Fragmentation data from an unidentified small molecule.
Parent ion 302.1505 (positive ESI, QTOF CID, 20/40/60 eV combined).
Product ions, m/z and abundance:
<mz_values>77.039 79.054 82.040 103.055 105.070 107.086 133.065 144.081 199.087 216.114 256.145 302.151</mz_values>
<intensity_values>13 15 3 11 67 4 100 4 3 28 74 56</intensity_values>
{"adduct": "[M+H]+", "formula": "C16H19N3O3", "smiles": "Cc1cc(C)cc(C(=O)Nc2cnn(C(C)(C)C(=O)O)c2)c1"}
